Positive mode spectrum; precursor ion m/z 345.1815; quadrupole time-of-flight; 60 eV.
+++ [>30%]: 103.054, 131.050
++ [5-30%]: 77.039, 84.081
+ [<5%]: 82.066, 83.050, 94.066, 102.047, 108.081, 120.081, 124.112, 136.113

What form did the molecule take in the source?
[M+H]+
Possible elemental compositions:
C19H30ClFS (+0.4 ppm), C19H24N2O4 (+1.8 ppm), C19H25ClN4 (-7.4 ppm), C12H29FN4O2S2 (+7.6 ppm); 52 CHNOPSFCl formulas within 10 ppm
Give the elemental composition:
C19H24N2O4
Q: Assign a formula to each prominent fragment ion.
131.050 C9H7O+, 103.054 C8H7+, 77.039 C6H5+
What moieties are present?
urea, benzene ring, morpholine, furan
Assigned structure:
CC1(C)CN(C(=O)NCc2coc3ccccc23)CC2(CCOC2)O1
